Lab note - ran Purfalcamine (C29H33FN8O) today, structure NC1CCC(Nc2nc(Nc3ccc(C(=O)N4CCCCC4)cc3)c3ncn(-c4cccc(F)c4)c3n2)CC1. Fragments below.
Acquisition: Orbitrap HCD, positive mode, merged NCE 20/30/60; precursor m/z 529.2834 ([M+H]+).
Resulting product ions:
81.0695 100 C6H9+
347.1051 57 C18H12FN6O+
444.1947 48 C24H23FN7O+
79.0538 35 C6H7+
69.0695 34 C5H9+
112.0752 32 C6H10NO+
98.0961 31 C6H12N+
529.2843 31 C29H34FN8O+
